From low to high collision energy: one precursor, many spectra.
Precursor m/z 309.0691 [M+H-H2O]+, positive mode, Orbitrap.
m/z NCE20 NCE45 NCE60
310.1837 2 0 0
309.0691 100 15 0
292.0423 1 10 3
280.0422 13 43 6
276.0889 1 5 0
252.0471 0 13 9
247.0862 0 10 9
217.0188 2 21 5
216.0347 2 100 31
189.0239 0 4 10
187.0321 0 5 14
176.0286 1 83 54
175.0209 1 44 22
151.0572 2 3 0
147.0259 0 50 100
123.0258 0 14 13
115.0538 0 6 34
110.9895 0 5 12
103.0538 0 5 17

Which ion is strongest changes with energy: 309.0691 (C17H13N2O2S+) at the low end, 147.0259 (C9H7S+) at the high end.
{"fragments": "176.0286 C10H8OS+, 175.0209 C10H7OS+, 147.0259 C9H7S+, 123.0258 C7H7S+, 110.9895 C5H3OS+", "formula": "C17H14N2O3S", "smiles": "OC(CNc1nc2ccccc2o1)c1ccc(-c2ccco2)s1"}
